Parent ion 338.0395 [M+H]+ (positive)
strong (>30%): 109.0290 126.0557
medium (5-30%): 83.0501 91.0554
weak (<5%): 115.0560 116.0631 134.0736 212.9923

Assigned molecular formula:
C15H16BrNO3
Which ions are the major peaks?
126.0557 C6H8NO2+, 116.0631 C9H8+, 109.0290 C6H5O2+, 83.0501 C5H7O+
What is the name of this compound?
N-[2-(3-bromophenyl)-1-hydroxypropan-2-yl]-5-methylfuran-2-carboxamide
Report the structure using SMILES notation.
Cc1ccc(C(=O)NC(C)(CO)c2cccc(Br)c2)o1
Which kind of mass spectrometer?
Bruker timsTOF Pro 2
Collision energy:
40 eV
CCS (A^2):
244.6
